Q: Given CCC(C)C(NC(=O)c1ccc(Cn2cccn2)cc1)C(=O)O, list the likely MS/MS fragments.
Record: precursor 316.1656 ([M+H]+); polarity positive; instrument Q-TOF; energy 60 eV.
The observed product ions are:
mass/charge: 77.0387, 79.0296, 79.0543, 89.0389, 90.0466, 91.0542, 103.0549, 105.0337, 105.0694, 106.0655, 107.0497, 118.0415, 119.0488, 120.0817, 130.0651, 134.0598, 156.0807, 157.0791
Intensity: 19, 2, 9, 13, 39, 25, 3, 5, 2, 100, 5, 30, 10, 3, 4, 2, 6, 4
Ion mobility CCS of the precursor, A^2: 187.3
